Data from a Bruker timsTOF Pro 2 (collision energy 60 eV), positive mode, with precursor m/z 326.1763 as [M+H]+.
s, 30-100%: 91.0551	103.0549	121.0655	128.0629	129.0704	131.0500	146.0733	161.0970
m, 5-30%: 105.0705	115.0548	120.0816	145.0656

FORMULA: C20H23NO3
SMILES: COc1ccc2c(c1)CC(NC(Cc1ccccc1)C(=O)O)CC2
